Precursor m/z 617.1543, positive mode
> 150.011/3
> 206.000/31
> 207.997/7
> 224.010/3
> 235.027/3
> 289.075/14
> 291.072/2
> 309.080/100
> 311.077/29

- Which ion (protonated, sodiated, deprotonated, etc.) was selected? [2M+H]+
- Neutral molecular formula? C15H14ClFN2O2
- Propose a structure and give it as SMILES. O=C(c1coc(-c2ccccc2Cl)n1)N1CCCC(F)C1
- Instrument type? Bruker timsTOF Pro 2
- Which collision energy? 20/40/60 eV combined
- Collision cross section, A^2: 219.3
